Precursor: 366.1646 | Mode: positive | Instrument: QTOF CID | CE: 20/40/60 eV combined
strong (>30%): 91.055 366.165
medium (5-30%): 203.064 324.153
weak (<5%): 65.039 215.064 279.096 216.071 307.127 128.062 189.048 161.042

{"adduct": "[M+H]+", "neutral_mass": "365.1562", "formula": "C21H23N3OS", "groups": "amide; aniline nitrogen; benzene ring; thiazole", "smiles": "CC(=O)NCCCc1ccc(-c2csc(NCc3ccccc3)n2)cc1"}
